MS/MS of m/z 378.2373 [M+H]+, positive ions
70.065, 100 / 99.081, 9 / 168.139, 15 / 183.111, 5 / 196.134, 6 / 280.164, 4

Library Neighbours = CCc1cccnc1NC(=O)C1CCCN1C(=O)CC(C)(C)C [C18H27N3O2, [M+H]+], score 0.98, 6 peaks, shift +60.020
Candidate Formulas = C18H30F3N3O2 (+2.7 ppm), C13H31N9O2S (-5.6 ppm), C17H32FN3O5 (-6.8 ppm); 33 CHNOPSFCl formulas within 10 ppm
Formula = C18H30F3N3O2
Diagnostic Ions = 70.065 = pyrrolinium (proline/pyrrolidine immonium)
Rdbe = 4
Smiles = CC(C)(C)CC(=O)N1CCCC1C(=O)N1CCCN(CC(F)(F)F)CC1
Instrument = Bruker timsTOF Pro 2
Collision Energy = 40 eV
Ccs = 180.4
